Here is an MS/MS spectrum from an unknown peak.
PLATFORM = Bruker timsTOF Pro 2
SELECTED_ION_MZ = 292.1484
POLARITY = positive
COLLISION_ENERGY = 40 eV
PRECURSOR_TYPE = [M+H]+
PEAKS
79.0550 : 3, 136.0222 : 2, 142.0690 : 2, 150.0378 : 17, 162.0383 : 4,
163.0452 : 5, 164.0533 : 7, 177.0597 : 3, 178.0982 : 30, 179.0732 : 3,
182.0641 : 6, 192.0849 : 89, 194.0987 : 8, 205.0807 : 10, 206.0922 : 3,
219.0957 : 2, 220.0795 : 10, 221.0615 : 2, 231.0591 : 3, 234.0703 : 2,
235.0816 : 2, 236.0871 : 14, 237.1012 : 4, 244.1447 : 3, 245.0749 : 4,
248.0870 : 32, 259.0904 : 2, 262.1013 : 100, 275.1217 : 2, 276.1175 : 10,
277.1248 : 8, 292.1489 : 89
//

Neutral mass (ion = [M+H]+): 292.1484 - 1.0073 = 291.1411 Da.
How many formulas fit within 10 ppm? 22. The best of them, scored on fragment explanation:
C15H21N3OS +2.0 ppm, 94%
C12H19F2N3O3 +5.8 ppm, 79%
C8H18FN9S +7.3 ppm, 75%
C12H19F2N3O3 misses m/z 236.0871; C15H21N3OS gets it as C11H14N3OS+.
Fragment-based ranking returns C15H21N3OS; error = +2.0 ppm, RDBE = 7.
Product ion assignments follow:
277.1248 C14H19N3OS+, loss of a methyl radical (CH3)
276.1175 C14H18N3OS+, loss of CH4
262.1013 C13H16N3OS+, loss of C2H6
248.0870 C12H14N3OS+, loss of C3H8
245.0749 C13H13N2OS+, loss of C2H9N
236.0871 C11H14N3OS+, loss of C4H8
231.0591 C12H11N2OS+, loss of C3H11N
Substructure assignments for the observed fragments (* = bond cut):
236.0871 *c1csc(-c2c(CC)c(CC)n[nH]c2=O)n1
Annotation: CCc1n[nH]c(=O)c(-c2nc(C(C)CC)cs2)c1CC, C15H21N3OS
